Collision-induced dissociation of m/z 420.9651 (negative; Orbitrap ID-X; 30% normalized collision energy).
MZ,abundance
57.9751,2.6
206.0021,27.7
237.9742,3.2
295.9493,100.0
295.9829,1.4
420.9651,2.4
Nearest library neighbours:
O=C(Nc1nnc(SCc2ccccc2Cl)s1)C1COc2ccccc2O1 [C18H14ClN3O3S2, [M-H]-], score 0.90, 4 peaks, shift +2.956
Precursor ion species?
[M-H]-
Which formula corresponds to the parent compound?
C16H11ClN4O2S3
Suggested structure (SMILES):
O=S1(=O)N=C(Nc2nnc(SCc3ccccc3Cl)s2)c2ccccc21
